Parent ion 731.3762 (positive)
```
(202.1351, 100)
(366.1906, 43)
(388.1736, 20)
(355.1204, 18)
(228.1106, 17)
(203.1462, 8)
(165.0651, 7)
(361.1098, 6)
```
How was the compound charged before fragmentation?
[2M+H]+
Monoisotopic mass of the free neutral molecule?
365.1852
What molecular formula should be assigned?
C20H23N5O2
Product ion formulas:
366.1906 C20H24N5O2+, 202.1351 C12H16N3+, 165.0651 C8H9N2O2+
Ring/double-bond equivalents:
12
Detected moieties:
urea; benzene ring; piperidine; pyrazole
2D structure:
O=C(Nc1noc2c1CCCC2)N1CCC(n2ncc3ccccc32)CC1
Instrument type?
Bruker timsTOF Pro 2
Collision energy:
40 eV
CCS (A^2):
258.5
